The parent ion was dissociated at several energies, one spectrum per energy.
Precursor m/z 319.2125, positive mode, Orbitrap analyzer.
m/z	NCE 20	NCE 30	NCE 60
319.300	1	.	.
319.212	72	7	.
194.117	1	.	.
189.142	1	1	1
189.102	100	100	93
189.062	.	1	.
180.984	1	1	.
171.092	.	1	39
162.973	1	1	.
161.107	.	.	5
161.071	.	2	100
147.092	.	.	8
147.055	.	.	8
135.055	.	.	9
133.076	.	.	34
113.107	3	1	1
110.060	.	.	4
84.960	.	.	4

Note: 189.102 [C11H13N2O+] is the top peak at low CE, replaced by 161.071 [C9H9N2O+] once the energy is high.
Q: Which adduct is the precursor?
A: [M+H]+
Q: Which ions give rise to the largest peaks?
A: 189.102 C11H13N2O+; 171.092 C11H11N2+; 161.071 C9H9N2O+; 133.076 C8H9N2+
Q: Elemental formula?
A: C17H26N4O2
Q: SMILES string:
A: O=C(c1cccnc1N1CCCCC1)N1CCN(CCO)CC1
